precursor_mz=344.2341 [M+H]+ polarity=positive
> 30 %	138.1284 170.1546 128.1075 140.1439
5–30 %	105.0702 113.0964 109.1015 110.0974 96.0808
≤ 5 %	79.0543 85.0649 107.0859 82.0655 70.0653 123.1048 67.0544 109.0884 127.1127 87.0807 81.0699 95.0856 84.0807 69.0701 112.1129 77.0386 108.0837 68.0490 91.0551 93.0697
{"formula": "C20H29N3O2", "rdbe": "8", "smiles": "C(c1noc(CN2CCCC2(CCC)COC)n1)c1ccccc1C", "instrument": "Bruker timsTOF Pro 2", "collision_energy": "40 eV", "ccs": "183.4"}
